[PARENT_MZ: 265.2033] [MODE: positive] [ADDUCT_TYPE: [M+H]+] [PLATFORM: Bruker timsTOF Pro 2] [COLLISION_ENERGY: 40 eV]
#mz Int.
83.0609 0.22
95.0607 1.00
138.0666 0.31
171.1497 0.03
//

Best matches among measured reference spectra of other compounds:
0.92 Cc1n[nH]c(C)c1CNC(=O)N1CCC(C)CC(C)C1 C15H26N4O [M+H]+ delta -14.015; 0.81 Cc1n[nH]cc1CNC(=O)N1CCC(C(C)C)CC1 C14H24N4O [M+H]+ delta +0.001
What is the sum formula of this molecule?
C14H24N4O
Which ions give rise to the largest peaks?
171.1497 C9H19N2O+, 138.0666 C6H8N3O+, 95.0607 C5H7N2+, 83.0609 C4H7N2+
Candidate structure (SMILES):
Cc1n[nH]cc1CNC(=O)NCC1CCC(C)CC1
